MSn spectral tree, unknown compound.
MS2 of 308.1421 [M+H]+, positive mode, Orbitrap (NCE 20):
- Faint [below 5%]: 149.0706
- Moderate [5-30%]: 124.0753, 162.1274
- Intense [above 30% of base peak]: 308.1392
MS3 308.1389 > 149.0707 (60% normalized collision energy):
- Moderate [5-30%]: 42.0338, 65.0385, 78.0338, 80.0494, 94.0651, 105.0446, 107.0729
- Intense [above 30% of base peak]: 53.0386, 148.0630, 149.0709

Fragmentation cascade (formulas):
C15H22N3O2S+ -(C7H13NOS)-> C8H9N2O+
Neutral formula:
C15H21N3O2S
Structure, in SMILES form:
OC(C)(C)C(C)(C)NC(=O)c1cc(-c2csc(C)n2)c[nH]1
